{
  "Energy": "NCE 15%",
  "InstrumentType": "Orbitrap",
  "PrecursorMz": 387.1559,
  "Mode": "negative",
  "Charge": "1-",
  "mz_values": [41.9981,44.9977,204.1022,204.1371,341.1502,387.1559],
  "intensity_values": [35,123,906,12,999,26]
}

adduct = [M+HCOO]-
formula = C19H22N2O4
neutral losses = CH2O2 (formic acid from the adduct) to 341.1502
diagnostic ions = 41.9981 = cyanate
smiles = CC(O)(CCc1ccccc1)CNC(=O)Nc1ccc2c(c1)OCO2
